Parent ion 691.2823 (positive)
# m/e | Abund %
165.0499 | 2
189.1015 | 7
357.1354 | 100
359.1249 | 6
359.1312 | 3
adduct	[2M+Na]+
neutral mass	334.1463
formula	C16H22N4O2S
fragments	357.1354 C16H22N4NaO2S+
name	1-[(2-propoxypyridin-3-yl)methyl]-3-[1-(1,3-thiazol-2-yl)propyl]urea
smiles	CCCOc1ncccc1CNC(=O)NC(CC)c1nccs1
instrument	Bruker timsTOF Pro 2
collision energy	40 eV
ccs	261.5
